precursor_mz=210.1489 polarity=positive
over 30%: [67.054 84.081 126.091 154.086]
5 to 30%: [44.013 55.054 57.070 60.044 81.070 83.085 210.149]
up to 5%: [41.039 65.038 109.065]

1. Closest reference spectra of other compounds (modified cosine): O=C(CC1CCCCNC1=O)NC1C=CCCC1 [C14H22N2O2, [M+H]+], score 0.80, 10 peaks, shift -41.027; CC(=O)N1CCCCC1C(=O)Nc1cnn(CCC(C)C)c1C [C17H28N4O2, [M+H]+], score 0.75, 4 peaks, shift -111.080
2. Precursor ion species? [M+H-H2O]+
3. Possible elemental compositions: C12H21NO3 (+0.2 ppm)
4. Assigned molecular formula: C12H21NO3
5. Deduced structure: CC(C)(C)NC(=O)CC1(C(=O)O)CCCC1
6. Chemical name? 1-[(tert-butylcarbamoyl)methyl]cyclopentane-1-carboxylic acid
7. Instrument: Orbitrap ID-X, MSn scans merged into one pseudo-MS2
8. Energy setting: merged NCE 15/20/40/60
